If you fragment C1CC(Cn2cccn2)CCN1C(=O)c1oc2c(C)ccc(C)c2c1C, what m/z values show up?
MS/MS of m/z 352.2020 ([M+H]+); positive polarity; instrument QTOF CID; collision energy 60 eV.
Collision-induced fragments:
79.0552=2
91.0551=50
103.0553=4
115.0553=29
116.0631=51
127.0554=3
128.0629=10
129.0706=15
131.0865=100
144.0579=3
159.0818=8
187.0765=93
